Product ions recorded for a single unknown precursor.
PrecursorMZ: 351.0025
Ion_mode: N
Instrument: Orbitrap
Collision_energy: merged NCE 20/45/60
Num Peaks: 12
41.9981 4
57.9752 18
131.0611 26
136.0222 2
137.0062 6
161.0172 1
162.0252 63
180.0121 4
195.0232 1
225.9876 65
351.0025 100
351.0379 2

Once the [M-H]- adduct is accounted for, M = 351.0025 + 1.0073 = 352.0098 Da.
Formula: C15H13ClN2O2S2, -2.6 ppm, RDBE 10 (one of 76 candidates at 5 ppm).
MS2 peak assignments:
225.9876 C8H6N2O2S2-, loss of C7H6Cl
180.0121 C8H6NO2S-, loss of C7H6ClNS
162.0252 C8H6N2S-, loss of C7H6ClO2S
137.0062 C7H5OS-, loss of C8H7ClN2OS
131.0611 C8H7N2-, loss of C7H5ClO2S2
57.9752 CNS-, loss of C14H12ClNO2S
Each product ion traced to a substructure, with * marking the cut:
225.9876 *SC1=NS(=O)(=O)c2ccc(C)cc2N1
It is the C15H13ClN2O2S2 compound drawn as c1c(C)ccc2c1NC(SCc1ccccc1Cl)=NS2(=O)=O.
Exact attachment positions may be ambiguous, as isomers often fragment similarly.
